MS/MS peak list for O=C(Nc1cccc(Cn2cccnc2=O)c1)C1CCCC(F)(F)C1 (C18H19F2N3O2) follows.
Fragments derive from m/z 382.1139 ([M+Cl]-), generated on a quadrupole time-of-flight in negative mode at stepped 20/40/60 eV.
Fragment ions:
peak_list = [(346.136, 1.00), (326.130, 0.42), (95.025, 0.17), (200.083, 0.14), (382.114, 0.03)]
CCS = 261.2
